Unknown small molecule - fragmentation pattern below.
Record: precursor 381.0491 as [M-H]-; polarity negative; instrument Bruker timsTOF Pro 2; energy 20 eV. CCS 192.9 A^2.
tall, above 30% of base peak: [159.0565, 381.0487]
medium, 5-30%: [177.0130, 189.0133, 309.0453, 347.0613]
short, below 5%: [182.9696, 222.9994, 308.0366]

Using [M-H]-, the arithmetic 381.0491 + 1.0073 gives 382.0564 Da for M.
205 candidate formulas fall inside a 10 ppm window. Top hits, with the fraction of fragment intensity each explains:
C13H17F2N2O5PS 0.0 ppm, 100%
C10H16ClFN8OS2 +0.7 ppm, 98%
C12H13F3N4O5S +1.3 ppm, 98%
C18H14N4O2S2 +1.5 ppm, 98%
Fragment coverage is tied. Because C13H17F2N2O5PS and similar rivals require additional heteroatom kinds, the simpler C18H14N4O2S2 is chosen (+1.5 ppm; RDBE 14).
Reading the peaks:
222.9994 C9H7N2OS2-, loss of C9H6N2O
189.0133 C9H5N2OS-, loss of C9H8N2OS
182.9696 C6H3N2OS2-, loss of C12H10N2O
159.0565 C9H7N2O-, loss of C9H6N2OS2
Substructure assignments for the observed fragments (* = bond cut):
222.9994 *Sc1nc2ccsc2c(=O)n1CC=C
182.9696 *Sc1nc2ccsc2c(=O)n1*
159.0565 *Cc1nc2ccccc2c(=O)[nH]1
These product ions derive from c1cc2nc(SCc3nc4ccccc4c(=O)[nH]3)n(CC=C)c(=O)c2s1, molecular formula C18H14N4O2S2.
